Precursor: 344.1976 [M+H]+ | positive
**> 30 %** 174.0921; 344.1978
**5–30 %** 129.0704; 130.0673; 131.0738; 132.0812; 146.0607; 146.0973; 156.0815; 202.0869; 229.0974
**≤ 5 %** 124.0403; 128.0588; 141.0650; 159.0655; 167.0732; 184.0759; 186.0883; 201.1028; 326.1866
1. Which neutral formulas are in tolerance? C19H25N3O3 (+2.1 ppm), C9H26FN9O2S (-3.2 ppm), C14H31FNO5P (-6.0 ppm), C24H25NO (-9.6 ppm); 40 CHNOPSFCl formulas within 10 ppm
2. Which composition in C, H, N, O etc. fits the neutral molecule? C19H25N3O3
3. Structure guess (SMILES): CCc1ocnc1C(=O)Nc1cccc(CN2CCC(CO)CC2)c1
4. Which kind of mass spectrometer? Bruker timsTOF Pro 2
5. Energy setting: 20/40/60 eV combined
6. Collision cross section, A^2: 181.5
